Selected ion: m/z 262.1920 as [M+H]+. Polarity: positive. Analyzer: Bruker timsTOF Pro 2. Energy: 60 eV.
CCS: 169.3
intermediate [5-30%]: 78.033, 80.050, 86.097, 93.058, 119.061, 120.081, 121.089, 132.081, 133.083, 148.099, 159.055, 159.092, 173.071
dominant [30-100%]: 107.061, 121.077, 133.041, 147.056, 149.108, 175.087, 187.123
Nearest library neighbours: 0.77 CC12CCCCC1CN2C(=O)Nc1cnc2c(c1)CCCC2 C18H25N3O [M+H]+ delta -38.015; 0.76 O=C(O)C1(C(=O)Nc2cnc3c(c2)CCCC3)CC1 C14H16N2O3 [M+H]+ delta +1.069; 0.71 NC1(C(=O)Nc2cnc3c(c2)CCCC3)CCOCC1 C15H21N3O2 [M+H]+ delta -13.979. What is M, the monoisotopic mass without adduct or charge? 261.1841. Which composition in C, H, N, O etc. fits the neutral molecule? C15H23N3O. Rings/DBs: 6. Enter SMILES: CCCC(C)(N)C(=O)Nc1cnc2c(c1)CCCC2.
